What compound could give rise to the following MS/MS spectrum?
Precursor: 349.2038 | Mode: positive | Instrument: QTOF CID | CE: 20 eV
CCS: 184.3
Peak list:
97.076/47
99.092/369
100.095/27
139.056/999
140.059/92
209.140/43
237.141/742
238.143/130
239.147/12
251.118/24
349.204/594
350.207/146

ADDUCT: [M+H]+
NEUTRAL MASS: 348.1962
PRECURSOR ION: C18H26FN4O2+
FRAGMENTS: 237.141 C13H18FN2O+, 139.056 C8H8FO+, 99.092 C5H11N2+, 97.076 C5H9N2+
FORMULA: C18H25FN4O2
RDBE: 8
GROUPS: methoxy, tertiary amine, benzene ring, piperazine, aryl fluoride
SMILES: COc1ccc(CN2CCN(Cc3nnc(C(C)C)o3)CC2)cc1F
